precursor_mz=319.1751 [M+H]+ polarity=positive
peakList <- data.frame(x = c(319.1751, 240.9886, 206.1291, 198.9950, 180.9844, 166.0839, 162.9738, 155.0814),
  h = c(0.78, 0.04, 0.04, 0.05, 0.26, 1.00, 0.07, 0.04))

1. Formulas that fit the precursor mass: C10H23N8O2P (-1.1 ppm), C16H30O2S2 (-2.8 ppm), C14H21F3N4O (+3.4 ppm), C14H24F2N4S (-3.6 ppm), C16H22N4O3 (-4.3 ppm); 14 CHNOPSFCl formulas within 5 ppm
2. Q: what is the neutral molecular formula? C14H21F3N4O
3. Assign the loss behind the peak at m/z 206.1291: C3H6F3N
4. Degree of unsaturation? 5
5. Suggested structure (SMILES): CC(C)n1ccc(C(=O)NC2CCCN(CC(F)(F)F)C2)n1
6. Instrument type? Orbitrap ID-X
7. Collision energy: NCE 20%
